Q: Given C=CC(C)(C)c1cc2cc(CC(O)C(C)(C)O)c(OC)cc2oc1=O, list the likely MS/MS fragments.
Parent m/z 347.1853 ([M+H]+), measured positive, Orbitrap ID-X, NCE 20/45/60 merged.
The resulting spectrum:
[{144.0571, 4%}, {145.0648, 7%}, {159.0804, 4%}, {172.0521, 4%}, {173.0603, 5%}, {187.0757, 6%}, {198.0678, 5%}, {201.0552, 4%}, {202.0628, 4%}, {213.0917, 5%}, {215.0708, 4%}, {223.0760, 8%}, {226.0630, 4%}, {241.0865, 21%}, {255.1022, 9%}, {259.0969, 13%}, {273.1130, 16%}, {291.1235, 10%}, {305.1392, 17%}, {347.1857, 100%}]
